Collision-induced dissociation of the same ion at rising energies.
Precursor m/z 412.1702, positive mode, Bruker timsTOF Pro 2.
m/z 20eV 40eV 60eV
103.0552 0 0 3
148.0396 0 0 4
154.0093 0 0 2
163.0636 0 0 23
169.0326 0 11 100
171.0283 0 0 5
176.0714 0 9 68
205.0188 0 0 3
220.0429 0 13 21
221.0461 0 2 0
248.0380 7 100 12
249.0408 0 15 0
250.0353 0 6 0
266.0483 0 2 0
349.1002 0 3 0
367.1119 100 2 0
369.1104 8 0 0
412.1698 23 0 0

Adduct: [M+H]+. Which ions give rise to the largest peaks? 367.1119 C20H19N2O3S+, 248.0380 C12H10NO3S+, 220.0429 C11H10NO2S+. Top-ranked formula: C22H25N3O3S. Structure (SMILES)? COc1ccc(-c2nc(C(=O)NCC(c3ccccc3)N(C)C)cs2)cc1OC.
